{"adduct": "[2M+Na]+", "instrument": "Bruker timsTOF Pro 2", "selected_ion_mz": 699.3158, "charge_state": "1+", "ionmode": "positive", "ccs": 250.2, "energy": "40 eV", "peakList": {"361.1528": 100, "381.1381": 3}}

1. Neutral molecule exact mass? 338.1630
2. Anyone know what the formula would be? C20H22N2O3
3. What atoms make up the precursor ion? C40H44N4NaO6+
